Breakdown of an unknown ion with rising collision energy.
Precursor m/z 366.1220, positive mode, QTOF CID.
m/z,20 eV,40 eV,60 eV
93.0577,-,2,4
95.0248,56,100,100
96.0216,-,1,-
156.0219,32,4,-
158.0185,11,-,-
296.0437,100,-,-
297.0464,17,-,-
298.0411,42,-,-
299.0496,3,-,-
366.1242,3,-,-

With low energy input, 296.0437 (C12H11ClN3O4+) is the prominent product ion; with high energy input, 95.0248 (C4H3N2O+) is.
Question: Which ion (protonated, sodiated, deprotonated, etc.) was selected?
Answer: [M+H]+
Question: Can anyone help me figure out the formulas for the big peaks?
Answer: 296.0437 C12H11ClN3O4+; 156.0219 C7H7ClNO+; 95.0248 C4H3N2O+
Question: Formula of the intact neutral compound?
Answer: C17H20ClN3O4
Question: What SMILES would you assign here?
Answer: c1(OCC(=O)O)ccc(NC(=O)c2ccnn2C(CC)CC)cc1Cl
